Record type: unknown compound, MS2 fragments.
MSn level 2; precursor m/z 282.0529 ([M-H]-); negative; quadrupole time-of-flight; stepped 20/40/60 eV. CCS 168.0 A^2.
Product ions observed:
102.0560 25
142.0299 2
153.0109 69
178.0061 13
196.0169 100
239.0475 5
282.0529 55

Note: [M-H]- assumed; M = 282.0529 + 1.0073 = 283.0602 Da.
37 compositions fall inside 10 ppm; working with C13H14ClNO4 (-3.4 ppm; RDBE 7).
Fragment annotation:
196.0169 C9H7ClNO2-, loss of C4H6O2
178.0061 C9H5ClNO-, loss of C4H8O3
153.0109 C8H6ClO-, loss of C5H7NO3
102.0560 C4H8NO2-, loss of C9H5ClO2
The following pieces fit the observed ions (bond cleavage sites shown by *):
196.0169 *NC(=O)C1Cc2cc(Cl)ccc2O1
153.0109 *C1Cc2cc(Cl)ccc2O1
102.0560 *NCC(C)C(=O)O
We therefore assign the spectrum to c12ccc(Cl)cc1CC(C(=O)NCC(C)C(=O)O)O2, a compound of formula C13H14ClNO4.
